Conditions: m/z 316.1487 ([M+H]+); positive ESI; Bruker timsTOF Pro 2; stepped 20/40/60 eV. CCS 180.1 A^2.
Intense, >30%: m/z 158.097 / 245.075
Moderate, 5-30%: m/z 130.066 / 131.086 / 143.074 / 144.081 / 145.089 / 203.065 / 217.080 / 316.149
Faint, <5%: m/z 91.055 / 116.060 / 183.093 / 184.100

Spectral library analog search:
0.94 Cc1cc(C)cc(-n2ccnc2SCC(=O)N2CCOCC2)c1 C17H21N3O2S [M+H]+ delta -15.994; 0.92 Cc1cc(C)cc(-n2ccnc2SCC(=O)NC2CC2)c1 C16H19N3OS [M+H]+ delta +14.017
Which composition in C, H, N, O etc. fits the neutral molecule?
C17H21N3OS
Connectivity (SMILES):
Cc1cc(C)cc(-n2ccnc2SCC(=O)N2CCCC2)c1
